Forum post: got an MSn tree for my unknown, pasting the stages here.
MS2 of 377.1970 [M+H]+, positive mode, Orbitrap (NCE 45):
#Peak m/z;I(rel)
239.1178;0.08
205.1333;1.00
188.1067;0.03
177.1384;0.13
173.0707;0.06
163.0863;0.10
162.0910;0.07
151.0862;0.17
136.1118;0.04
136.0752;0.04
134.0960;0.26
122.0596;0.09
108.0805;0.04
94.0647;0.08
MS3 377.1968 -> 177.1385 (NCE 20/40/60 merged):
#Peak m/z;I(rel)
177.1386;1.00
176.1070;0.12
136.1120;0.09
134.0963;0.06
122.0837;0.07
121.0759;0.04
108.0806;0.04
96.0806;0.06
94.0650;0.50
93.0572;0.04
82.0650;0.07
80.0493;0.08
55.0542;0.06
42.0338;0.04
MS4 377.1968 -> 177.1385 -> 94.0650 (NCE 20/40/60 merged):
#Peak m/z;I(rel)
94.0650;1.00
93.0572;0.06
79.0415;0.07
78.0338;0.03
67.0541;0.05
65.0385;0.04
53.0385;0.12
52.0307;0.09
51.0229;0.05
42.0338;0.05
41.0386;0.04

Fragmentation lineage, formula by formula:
C22H25N4O2+ -(C11H8N2O2)-> C11H17N2+ -(C5H9N)-> C6H8N+
Formula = C22H24N4O2
Smiles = Cn1ccc(CN2CCC(n3nc(-c4ccccc4)ccc3=O)CC2)cc1=O
